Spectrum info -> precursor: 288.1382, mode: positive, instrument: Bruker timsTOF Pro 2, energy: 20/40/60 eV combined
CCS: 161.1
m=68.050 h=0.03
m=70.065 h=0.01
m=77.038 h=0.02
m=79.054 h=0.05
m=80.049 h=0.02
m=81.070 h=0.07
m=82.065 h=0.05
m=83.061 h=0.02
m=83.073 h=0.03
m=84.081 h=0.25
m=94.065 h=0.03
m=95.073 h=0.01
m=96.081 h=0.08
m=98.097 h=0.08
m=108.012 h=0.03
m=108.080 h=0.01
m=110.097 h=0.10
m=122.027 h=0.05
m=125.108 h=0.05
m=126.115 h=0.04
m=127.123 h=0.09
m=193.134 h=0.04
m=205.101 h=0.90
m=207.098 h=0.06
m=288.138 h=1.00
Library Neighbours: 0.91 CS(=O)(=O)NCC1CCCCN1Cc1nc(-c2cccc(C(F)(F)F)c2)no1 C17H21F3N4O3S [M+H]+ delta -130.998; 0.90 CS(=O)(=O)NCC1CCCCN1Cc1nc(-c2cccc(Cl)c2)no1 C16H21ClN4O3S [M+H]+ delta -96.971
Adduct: [M+H]+
Formula: C12H21N3O3S
Fragments: 205.101 C8H17N2O2S+; 127.123 C7H15N2+; 110.097 C7H12N+; 98.097 C6H12N+; 96.081 C6H10N+; 84.081 C5H10N+; 81.070 C6H9+; 79.054 C6H7+
Diagnostic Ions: 84.081 = tetrahydropyridinium (piperidine type)
Smiles: Cc1cc(CN2CCCCC2CNS(C)(=O)=O)no1
Name: N-({1-[(5-methyl-1,2-oxazol-3-yl)methyl]piperidin-2-yl}methyl)methanesulfonamide
